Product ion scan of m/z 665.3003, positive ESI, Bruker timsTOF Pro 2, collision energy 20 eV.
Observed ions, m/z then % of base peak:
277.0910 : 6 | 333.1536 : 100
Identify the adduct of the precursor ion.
[2M+H]+
Anyone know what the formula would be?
C14H19F3N4O2
Deduced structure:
CC(C)(C)n1ncc(C(=O)N2CCC(C(N)=O)C2)c1C(F)(F)F
